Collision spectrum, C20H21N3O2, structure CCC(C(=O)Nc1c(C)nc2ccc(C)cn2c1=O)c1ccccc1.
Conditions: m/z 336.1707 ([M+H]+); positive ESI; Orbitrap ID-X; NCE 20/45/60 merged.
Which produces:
336.1707: 100 = C20H22N3O2+; 91.0540: 64 = C7H7+; 147.0915: 54 = C9H11N2+; 190.0975: 24 = C10H12N3O+; 119.0853: 10 = C9H11+; 145.0759: 9 = C9H9N2+; 110.0598: 9; 318.1602: 7 = C20H20N3O+; 135.0916: 6; 200.0818: 5 = C11H10N3O+; 162.1025: 4 = C9H12N3+; 133.0758: 4 = C8H9N2+
